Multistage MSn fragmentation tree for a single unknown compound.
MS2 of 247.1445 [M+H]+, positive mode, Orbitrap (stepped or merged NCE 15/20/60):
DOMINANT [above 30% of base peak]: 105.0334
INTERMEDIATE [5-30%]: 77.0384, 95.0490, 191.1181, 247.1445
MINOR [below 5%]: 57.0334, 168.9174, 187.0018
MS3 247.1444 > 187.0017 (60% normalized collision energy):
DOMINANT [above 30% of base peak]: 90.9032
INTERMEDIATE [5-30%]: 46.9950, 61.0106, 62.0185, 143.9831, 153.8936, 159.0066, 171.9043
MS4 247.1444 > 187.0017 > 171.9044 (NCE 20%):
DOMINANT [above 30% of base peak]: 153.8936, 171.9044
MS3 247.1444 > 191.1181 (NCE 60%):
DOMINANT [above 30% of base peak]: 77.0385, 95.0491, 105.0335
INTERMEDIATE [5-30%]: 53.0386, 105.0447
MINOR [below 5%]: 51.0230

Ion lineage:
C14H19N2O2+ -(C3H4O)-> C11H15N2O+
Formula	C14H18N2O2
Smiles	CCC(=O)N1CCN(C(=O)c2ccccc2)CC1
Name	Sunifiram
